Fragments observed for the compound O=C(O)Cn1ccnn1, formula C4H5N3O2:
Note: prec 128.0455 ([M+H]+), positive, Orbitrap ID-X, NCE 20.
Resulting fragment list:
{54.0336   5 | 70.0396   30 | 82.0397   2 | 128.0451   100}
